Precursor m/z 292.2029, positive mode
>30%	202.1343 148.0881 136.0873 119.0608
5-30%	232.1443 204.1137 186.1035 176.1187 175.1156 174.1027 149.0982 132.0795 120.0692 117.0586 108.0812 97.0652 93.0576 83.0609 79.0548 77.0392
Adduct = [M+H]+
Candidate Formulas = C9H25N9S (+0.9 ppm), C16H25N3O2 (+3.3 ppm), C13H29N3O2S (-8.3 ppm); 9 CHNOPSFCl formulas within 10 ppm
Formula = C16H25N3O2
Fragments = 202.1343 C12H16N3+, 136.0873 C7H10N3+, 119.0608 C7H7N2+
Smiles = COC1(CNc2cc(C)nc(C3CCC3)n2)CCOCC1
Instrument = Bruker timsTOF Pro 2
Collision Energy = 60 eV
Ccs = 178.7
